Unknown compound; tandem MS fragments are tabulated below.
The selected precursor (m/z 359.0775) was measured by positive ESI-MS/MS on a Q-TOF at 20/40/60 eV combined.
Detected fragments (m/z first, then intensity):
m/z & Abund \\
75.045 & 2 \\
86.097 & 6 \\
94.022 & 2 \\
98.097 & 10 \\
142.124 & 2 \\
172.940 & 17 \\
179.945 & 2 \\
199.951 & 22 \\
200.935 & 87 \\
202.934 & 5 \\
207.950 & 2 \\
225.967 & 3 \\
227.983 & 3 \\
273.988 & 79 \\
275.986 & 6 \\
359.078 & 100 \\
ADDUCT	[M+H]+
NEUTRAL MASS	358.0692
PRECURSOR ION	C15H21BrFN2O2+
FRAGMENTS	273.988 C10H10BrFNO2+; 200.935 C7H3BrFO+; 199.951 C7H4BrFN+; 172.940 C6H3BrF+; 98.097 C6H12N+; 86.097 C5H12N+
NEUTRAL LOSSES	C5H11N (piperidine) to 273.988
FORMULA	C15H20BrFN2O2
RDBE	6
GROUPS	amide, alcohol, tertiary amine, benzene ring, piperidine, aryl fluoride, aryl bromide
SMILES	N(C(=O)c1cc(Br)ccc1F)C(CO)CN1CCCCC1
